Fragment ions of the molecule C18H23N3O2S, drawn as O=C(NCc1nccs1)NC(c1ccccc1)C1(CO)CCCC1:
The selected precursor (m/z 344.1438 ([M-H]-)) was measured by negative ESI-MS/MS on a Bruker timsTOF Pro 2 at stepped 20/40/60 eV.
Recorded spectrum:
344.145 [100] 97.066 [65] 230.119 [36] 138.997 [28] 204.140 [16] 83.992 [16] 157.102 [3] 301.140 [3] 113.018 [2] 259.146 [2] 95.050 [2]
